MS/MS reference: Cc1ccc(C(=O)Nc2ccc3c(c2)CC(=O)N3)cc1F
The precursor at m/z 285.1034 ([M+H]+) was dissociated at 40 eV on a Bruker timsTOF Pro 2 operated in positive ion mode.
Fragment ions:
83.029	6
109.045	57	C7H6F+
119.061	5
137.040	100	C8H6FO+
146.061	2
147.056	16	C8H7N2O+
174.055	4
CCS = 169.2
